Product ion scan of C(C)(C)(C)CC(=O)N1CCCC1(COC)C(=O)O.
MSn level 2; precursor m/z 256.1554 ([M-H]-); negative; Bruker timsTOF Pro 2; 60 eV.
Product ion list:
strong (>30%): 81.0349 [C5H5O-] 97.0662 [C6H9O-]
medium (5-30%): 80.0508 [C5H6N-] 82.0646 [C5H8N-]
CCS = 161.1
